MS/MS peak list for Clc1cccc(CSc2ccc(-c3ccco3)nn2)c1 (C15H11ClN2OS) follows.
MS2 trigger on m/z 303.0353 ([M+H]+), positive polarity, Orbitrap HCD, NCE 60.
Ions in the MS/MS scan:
44.9792(3%) (CHS+)
78.0460(2%) (C6H6+)
89.0382(5%) (C7H5+)
121.0103(9%) (C7H5S+)
122.0180(4%) (C7H6S+)
123.0134(5%)
125.0148(100%) (C7H6Cl+)
149.0164(4%) (C7H5N2S+)
150.0243(2%) (C7H6N2S+)
151.0082(48%)
152.0161(3%)
177.0117(3%) (C8H5N2OS+)
178.0193(48%) (C8H6N2OS+)
